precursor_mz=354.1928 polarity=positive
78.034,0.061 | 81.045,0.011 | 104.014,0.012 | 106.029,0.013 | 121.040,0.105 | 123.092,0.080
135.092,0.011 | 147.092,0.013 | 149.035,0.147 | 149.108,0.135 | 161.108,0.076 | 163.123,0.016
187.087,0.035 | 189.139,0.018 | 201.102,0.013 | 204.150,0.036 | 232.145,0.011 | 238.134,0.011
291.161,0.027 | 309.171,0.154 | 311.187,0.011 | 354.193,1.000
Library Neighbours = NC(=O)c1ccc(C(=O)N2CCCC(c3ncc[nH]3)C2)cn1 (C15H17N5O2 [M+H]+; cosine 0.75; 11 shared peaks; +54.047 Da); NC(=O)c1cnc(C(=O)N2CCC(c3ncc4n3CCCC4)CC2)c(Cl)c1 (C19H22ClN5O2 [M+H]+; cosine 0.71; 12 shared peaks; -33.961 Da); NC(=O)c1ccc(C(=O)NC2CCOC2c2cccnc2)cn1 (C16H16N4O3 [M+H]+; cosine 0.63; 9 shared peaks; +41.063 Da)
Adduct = [M+H]+
Neutral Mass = 353.1852
Formula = C19H23N5O2
Smiles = c1(C2CCN(C(=O)c3ccc(C(N)=O)nc3)CC2)ncc2n1CCCC2
Instrument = Bruker timsTOF Pro 2
Collision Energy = stepped 20/40/60 eV
Ccs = 191.3
